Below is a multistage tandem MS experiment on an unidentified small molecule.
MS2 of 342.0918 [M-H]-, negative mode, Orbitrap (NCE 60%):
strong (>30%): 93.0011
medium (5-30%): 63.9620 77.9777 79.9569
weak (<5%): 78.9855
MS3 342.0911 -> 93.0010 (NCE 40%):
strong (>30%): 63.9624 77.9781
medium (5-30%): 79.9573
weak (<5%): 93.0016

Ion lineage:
C17H16N3O3S- -(C15H11N3O)-> C2H5O2S-
What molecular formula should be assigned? C17H17N3O3S. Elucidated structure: CS(=O)(=O)CC(=O)NCc1ccc(-n2cnc3ccccc32)cc1.
